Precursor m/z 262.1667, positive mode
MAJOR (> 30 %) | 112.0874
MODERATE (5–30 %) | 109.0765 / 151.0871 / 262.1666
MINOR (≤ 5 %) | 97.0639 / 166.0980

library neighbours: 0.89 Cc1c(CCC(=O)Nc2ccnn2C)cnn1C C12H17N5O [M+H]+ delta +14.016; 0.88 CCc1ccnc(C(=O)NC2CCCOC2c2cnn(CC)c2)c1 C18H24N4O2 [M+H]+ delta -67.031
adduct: [M+H]+
candidate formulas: C13H19N5O (+1.8 ppm), C13H27NS2 (+3.6 ppm), C11H24N3O2P (-4.6 ppm), C8H19F4N5 (+6.8 ppm); 7 CHNOPSFCl formulas within 10 ppm
formula: C13H19N5O
precursor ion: C13H20N5O+
fragments: 151.0871 C8H11N2O+; 112.0874 C5H10N3+; 109.0765 C6H9N2+
name: 3-(1,5-dimethyl-1H-pyrazol-4-yl)-N-methyl-N-(1-methyl-1H-pyrazol-3-yl)propanamide
smiles: Cc1c(CCC(=O)N(C)c2ccn(C)n2)cnn1C
instrument: Bruker timsTOF Pro 2
collision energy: 20 eV
ccs: 164.0
